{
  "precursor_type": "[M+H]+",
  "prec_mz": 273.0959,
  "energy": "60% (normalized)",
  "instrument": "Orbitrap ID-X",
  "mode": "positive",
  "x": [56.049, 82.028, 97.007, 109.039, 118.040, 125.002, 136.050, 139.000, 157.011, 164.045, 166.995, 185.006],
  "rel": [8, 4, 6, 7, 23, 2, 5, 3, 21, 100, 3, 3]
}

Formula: C11H11F3N4O
Smiles: CCN(CC(F)(F)F)C(=O)c1cn2cccnc2n1
